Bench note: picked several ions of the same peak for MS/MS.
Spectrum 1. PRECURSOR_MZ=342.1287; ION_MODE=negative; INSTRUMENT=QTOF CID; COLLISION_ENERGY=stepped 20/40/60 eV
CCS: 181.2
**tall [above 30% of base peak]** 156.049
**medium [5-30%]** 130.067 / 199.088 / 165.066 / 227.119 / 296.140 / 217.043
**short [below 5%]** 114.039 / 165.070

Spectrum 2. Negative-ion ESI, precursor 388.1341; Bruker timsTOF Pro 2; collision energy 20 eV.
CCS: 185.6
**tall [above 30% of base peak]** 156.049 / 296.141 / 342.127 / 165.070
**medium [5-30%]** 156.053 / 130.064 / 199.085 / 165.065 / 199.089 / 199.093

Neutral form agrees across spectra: 343.1360 from 342.1287 as [M-H]-; 343.1359 from 388.1341 as [M+HCOO]-.
Question: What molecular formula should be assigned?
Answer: C18H21N3O2S
Question: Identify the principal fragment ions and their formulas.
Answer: from the [M-H]- precursor, 296.140 C17H18N3O2-, 199.088 C12H11N2O-, 165.066 C8H9N2O2-, 156.049 C7H10NOS-, 130.067 C9H8N-
Question: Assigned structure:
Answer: S1CC(C(=O)NCC2CC2)N(C(=O)c2cc3ccccc3n2C)C1
Question: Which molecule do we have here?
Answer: N-(cyclopropylmethyl)-3-(1-methyl-1H-indole-2-carbonyl)-1,3-thiazolidine-4-carboxamide
